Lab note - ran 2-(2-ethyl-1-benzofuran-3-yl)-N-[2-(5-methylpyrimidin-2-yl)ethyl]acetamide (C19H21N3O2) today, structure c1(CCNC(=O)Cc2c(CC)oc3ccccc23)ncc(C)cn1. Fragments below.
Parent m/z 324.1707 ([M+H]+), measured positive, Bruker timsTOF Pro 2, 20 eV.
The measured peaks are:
dominant (>30%)	121.0771 [C7H9N2+],324.1715 [C19H22N3O2+]
intermediate (5-30%)	138.1035 [C7H12N3+],159.0814 [C11H11O+],204.1029 [C12H14NO2+]
minor (<5%)	187.0760 [C12H11O2+]
Ion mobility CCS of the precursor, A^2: 180.6
